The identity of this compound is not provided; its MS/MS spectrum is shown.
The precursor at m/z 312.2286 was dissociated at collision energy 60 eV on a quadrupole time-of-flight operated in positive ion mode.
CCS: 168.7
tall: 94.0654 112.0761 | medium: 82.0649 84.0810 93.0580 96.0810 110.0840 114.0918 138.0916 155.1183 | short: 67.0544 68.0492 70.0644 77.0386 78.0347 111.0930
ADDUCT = [M+H]+
NEUTRAL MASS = 311.2209
PRECURSOR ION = C16H30N3O3+
DIAGNOSTIC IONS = 84.0810 = tetrahydropyridinium (piperidine type)
FORMULA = C16H29N3O3
RDBE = 4
GROUPS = amide, tertiary amine, piperidine, morpholine
SMILES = CCCC(=O)N1CCC(C(=O)NCCN2CCOCC2)CC1
